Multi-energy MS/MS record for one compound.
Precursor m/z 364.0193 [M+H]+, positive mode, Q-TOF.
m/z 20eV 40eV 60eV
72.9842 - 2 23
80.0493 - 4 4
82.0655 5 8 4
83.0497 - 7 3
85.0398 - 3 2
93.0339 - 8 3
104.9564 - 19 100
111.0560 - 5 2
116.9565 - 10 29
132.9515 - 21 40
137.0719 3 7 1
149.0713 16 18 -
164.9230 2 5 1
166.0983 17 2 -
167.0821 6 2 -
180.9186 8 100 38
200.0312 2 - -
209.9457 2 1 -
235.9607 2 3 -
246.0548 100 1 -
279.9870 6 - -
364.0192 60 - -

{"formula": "C12H14ClN3O4S2", "smiles": "C1CC(CNS(=O)(=O)c2ccc(Cl)s2)OC1c1nc(C)no1", "name": "5-chloro-N-{[(2R,5S)-5-(3-methyl-1,2,4-oxadiazol-5-yl)oxolan-2-yl]methyl}thiophene-2-sulfonamide"}
